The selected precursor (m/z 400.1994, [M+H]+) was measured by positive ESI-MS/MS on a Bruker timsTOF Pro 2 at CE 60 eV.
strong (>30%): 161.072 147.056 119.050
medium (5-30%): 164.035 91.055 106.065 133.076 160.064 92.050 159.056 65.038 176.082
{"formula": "C20H25N5O4", "smiles": "Cc1cccc(C(=O)NCC2CCn3ncc(C(=O)NC(C)C)c3C2)c1[N+](=O)[O-]"}
